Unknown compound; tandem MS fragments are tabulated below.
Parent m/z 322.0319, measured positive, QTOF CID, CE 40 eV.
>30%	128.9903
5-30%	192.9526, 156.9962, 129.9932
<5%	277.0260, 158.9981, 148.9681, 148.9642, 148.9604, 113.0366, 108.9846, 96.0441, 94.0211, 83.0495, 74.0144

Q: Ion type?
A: [M+H]+
Q: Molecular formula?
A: C12H13ClFNO4S
Q: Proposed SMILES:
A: CC1CN(S(=O)(=O)c2cc(F)cc(Cl)c2)CC1C(=O)O
Q: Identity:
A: rac-(3R,4R)-1-(3-chloro-5-fluorobenzenesulfonyl)-4-methylpyrrolidine-3-carboxylic acid
